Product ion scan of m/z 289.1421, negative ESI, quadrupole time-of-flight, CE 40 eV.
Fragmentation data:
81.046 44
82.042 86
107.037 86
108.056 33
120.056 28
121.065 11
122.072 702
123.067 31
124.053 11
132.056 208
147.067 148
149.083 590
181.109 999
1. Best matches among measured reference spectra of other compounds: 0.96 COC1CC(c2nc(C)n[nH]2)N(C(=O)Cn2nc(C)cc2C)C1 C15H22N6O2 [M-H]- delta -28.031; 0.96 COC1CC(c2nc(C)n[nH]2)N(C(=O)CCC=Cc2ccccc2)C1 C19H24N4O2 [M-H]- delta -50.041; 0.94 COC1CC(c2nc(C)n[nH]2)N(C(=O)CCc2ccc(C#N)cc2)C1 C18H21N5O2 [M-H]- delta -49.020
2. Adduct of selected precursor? [M-H]-
3. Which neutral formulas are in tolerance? C13H18N6O2 (+0.9 ppm), C10H22ClF3N4 (+3.0 ppm), C7H20F2N6O4 (-7.0 ppm), C15H24F2OS (-7.6 ppm); 22 CHNOPSFCl formulas within 10 ppm
4. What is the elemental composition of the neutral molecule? C13H18N6O2
5. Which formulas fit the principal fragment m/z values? 181.109 C8H13N4O-; 149.083 C7H9N4-; 147.067 C7H7N4-; 132.056 C7H6N3-; 122.072 C6H8N3-
6. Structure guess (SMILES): COC1CC(c2nc(C)n[nH]2)N(C(=O)c2cn[nH]c2C)C1
